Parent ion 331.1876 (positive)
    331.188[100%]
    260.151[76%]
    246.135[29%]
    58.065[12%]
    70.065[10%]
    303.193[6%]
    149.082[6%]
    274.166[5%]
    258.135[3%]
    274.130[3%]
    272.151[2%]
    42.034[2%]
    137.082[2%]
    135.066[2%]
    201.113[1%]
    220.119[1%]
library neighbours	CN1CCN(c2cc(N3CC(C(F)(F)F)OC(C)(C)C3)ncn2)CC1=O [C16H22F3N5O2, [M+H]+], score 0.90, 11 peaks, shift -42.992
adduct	[M+H]+
formula	C16H22N6O2
precursor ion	C16H23N6O2+
diagnostic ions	70.065 = pyrrolinium (proline/pyrrolidine immonium)
smiles	CN1CCN(c2cc(N3CCC4(CNC(=O)C4)C3)ncn2)CC1=O
instrument	Orbitrap ID-X
collision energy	merged NCE 20/45/60
